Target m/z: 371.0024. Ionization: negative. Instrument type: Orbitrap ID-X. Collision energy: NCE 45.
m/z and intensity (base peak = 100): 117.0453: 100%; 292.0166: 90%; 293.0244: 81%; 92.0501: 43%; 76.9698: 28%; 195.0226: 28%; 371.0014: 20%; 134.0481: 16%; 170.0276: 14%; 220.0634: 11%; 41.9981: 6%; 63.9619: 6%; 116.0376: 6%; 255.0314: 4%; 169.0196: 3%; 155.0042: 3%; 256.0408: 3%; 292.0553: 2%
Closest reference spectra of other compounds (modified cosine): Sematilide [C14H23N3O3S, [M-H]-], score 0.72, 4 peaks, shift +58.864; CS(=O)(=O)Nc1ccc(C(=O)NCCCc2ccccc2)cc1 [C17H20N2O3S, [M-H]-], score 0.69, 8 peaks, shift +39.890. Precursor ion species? [M-H]-. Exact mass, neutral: 372.0102. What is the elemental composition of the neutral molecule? C15H14Cl2N2O3S. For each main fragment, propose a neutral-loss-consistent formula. 293.0244 C14H11Cl2N2O-; 292.0166 C14H10Cl2N2O-; 117.0453 C7H5N2-; 92.0501 C6H6N-; 76.9698 CHO2S-. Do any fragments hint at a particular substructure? 41.9981 = cyanate. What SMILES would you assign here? CS(=O)(=O)Nc1ccc(C(=O)NCc2ccc(Cl)cc2Cl)cc1.
